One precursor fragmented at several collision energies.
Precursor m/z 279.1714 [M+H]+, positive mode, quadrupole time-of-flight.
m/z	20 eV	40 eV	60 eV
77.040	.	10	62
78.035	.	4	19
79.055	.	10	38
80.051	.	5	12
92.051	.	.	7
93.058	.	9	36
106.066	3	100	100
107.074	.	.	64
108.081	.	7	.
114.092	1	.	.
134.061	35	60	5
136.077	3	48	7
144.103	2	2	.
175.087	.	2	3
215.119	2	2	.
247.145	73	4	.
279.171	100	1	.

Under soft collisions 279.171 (C15H23N2O3+) leads; under hard collisions 106.066 (C7H8N+) leads.
{"fragments": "247.145 C14H19N2O2+, 136.077 C8H10NO+, 134.061 C8H8NO+, 107.074 C7H9N+, 106.066 C7H8N+, 93.058 C6H7N+, 80.051 C5H6N+, 79.055 C6H7+", "formula": "C15H22N2O3", "smiles": "CCc1cncc(C(=O)N2CC(OC)CC2COC)c1"}
